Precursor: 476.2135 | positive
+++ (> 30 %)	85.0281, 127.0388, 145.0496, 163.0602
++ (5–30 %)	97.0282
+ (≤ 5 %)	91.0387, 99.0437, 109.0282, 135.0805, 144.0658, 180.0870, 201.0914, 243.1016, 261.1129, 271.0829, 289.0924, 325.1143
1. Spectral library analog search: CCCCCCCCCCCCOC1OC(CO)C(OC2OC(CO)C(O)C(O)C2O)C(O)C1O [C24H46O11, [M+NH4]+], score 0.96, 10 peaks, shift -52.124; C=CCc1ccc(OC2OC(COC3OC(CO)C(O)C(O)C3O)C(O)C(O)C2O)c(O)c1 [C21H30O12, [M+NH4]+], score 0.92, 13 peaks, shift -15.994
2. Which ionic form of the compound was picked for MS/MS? [M+NH4]+
3. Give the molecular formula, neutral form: C21H30O11
4. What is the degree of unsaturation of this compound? 7
5. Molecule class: Organic oxygen compounds > Organooxygen compounds > Carbohydrates and carbohydrate conjugates
6. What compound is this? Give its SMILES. C=CCc1ccc(OC2OC(COC3OC(CO)C(O)C(O)C3O)C(O)C(O)C2O)cc1
7. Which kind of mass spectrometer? Orbitrap ID-X
8. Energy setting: NCE 20
